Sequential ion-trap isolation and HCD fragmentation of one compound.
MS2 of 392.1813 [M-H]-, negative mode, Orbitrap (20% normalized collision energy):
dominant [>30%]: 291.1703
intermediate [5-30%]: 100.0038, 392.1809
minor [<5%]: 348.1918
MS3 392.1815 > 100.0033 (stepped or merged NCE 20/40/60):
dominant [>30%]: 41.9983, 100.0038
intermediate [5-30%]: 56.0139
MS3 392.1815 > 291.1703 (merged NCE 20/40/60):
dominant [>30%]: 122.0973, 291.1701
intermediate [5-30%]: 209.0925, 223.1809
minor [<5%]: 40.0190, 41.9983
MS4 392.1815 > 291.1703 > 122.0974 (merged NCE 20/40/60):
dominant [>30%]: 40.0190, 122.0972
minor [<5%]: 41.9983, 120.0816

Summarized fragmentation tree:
C19H26N3O6- -(C16H24N2O3)-> C3H2NO3-
C19H26N3O6- -(C3H3NO3)-> C16H23N2O3- -(C8H11NO3)-> C8H12N-
FORMULA	C19H27N3O6
CLASS	Amino acids, peptides, and analogues
SMILES	N1(C2CCCCC2)C(=O)C(C(=O)NCC(=O)O)C(=O)N(C2CCCCC2)C1=O
NAME	Daprodustat
